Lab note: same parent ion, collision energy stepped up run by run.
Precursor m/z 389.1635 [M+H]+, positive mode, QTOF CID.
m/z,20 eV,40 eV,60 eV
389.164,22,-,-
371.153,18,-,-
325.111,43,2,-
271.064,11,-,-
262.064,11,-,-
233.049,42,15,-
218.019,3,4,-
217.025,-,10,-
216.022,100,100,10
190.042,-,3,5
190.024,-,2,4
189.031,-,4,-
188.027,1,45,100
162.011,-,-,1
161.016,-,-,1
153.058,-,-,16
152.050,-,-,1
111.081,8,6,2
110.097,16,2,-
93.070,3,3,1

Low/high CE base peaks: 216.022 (C12H7ClNO+) / 188.027 (C11H7ClN+).
fragments	371.153 C21H24ClN2O2+; 325.111 C19H18ClN2O+; 271.064 C15H12ClN2O+; 233.049 C12H10ClN2O+; 216.022 C12H7ClNO+; 188.027 C11H7ClN+; 153.058 C11H7N+; 110.097 C7H12N+
formula	C21H25ClN2O3
smiles	CCOC1CC(O)(CNC(=O)c2cc(-c3ccccn3)ccc2Cl)C1(C)C
